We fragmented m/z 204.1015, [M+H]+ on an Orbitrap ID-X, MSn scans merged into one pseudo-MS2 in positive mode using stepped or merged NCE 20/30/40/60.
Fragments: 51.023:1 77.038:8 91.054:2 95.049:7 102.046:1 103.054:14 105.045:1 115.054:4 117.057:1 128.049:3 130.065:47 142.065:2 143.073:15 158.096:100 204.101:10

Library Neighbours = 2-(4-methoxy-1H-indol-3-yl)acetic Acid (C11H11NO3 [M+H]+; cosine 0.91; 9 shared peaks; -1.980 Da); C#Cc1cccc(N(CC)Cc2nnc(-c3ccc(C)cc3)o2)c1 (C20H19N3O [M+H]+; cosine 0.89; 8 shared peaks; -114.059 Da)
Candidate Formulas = C12H13NO2 (-2.0 ppm), C7H14ClN5 (+2.2 ppm), C7H13F4NO (+4.4 ppm)
Formula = C12H13NO2
Fragments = 158.096 C11H12N+; 143.073 C10H9N+; 130.065 C9H8N+; 115.054 C9H7+; 77.038 C6H5+
Diagnostic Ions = 130.065 = indolylmethyl (quinolinium); 77.038 = phenyl
Smiles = CCn1cc(CC(=O)O)c2ccccc21
